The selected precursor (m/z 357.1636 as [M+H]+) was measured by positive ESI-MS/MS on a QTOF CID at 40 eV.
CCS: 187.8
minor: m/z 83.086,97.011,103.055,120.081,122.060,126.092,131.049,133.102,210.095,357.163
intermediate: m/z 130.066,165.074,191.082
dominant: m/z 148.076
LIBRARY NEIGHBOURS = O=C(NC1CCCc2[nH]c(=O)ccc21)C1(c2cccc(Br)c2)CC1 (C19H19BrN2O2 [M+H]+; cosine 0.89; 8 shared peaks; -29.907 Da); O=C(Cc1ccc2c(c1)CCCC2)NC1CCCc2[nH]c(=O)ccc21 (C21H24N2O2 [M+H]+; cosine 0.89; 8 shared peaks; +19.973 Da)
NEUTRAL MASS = 356.1558
CANDIDATE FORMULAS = C20H24N2O2S (+1.3 ppm), C12H20N8O5 (+1.8 ppm), C12H21ClN10O (-7.0 ppm); 72 CHNOPSFCl formulas within 10 ppm
FORMULA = C20H24N2O2S
NAME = N-(2-oxo-1,2,5,6,7,8-hexahydroquinolin-5-yl)-1-(thiophen-2-yl)cyclohexane-1-carboxamide
SMILES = O=C(NC1CCCc2[nH]c(=O)ccc21)C1(c2cccs2)CCCCC1
